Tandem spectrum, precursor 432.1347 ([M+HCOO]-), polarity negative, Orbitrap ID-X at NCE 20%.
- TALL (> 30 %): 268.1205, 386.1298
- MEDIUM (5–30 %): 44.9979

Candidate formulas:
C18H21N5O3S (0.0 ppm), C21H17F4N3 (+1.6 ppm), C10H25N7O5S2 (+1.6 ppm), C16H28Cl2FNO4 (-3.7 ppm); 55 CHNOPSFCl formulas within 5 ppm
Predicted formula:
C18H21N5O3S
Fragment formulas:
386.1298 C18H20N5O3S-, 268.1205 C14H14N5O-
Identify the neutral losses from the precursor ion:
CH2O2 (formic acid from the adduct) to 386.1298
Molecular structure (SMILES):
Cc1nn(C2CCS(=O)(=O)C2)c(C)c1NC(=O)c1ccc2c(c1)ncn2C
